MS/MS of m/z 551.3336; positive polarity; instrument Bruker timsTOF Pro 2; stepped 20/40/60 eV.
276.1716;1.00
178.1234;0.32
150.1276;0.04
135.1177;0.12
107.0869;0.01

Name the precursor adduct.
[2M+H]+
What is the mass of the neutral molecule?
275.1634
Which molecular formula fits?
C15H21N3O2
Which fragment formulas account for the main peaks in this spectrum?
276.1716 C15H22N3O2+, 178.1234 C11H16NO+, 150.1276 C10H16N+, 135.1177 C10H15+
Proposed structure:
Cc1nocc1NC(=O)N1CC2CC3CC(C2)CC1C3
